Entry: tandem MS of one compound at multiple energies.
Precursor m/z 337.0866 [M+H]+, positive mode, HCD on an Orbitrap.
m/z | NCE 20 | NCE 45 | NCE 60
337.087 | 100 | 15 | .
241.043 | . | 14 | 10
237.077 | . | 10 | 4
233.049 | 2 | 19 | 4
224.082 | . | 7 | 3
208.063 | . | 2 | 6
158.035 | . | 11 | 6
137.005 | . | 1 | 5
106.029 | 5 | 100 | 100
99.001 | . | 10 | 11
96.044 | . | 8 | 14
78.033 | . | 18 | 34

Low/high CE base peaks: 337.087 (C16H13N6OS+) / 106.029 (C6H4NO+).
FRAGMENTS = 106.029 C6H4NO+, 78.033 C5H4N+
FORMULA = C16H12N6OS
SMILES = Cc1nnc2sc(-c3cccc(NC(=O)c4cccnc4)c3)nn12
